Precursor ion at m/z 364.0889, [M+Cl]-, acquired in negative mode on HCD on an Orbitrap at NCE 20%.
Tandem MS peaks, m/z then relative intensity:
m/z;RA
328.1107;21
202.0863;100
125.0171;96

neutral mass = 329.1198
candidate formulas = C17H19N3O2S (-0.9 ppm), C11H18F3N3O5 (-1.1 ppm), C12H20ClN7S (+1.7 ppm), C10H19N9S2 (-3.0 ppm); 26 CHNOPSFCl formulas within 5 ppm
formula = C17H19N3O2S
smiles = c1(C)cc(NC(=O)CCC(=O)NN=Cc2cccs2)ccc1C
